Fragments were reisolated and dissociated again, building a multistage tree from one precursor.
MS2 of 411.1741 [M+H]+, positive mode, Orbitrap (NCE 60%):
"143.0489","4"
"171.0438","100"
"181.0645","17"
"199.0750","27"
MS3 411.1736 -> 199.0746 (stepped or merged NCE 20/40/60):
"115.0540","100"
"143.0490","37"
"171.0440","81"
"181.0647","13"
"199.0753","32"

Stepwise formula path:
C23H27N2O3S+ -(C10H16N2OS)-> C13H11O2+
Formula	C23H26N2O3S
Smiles	CCOc1ccc2ccccc2c1C(=O)NCC(c1cccs1)N1CCOCC1
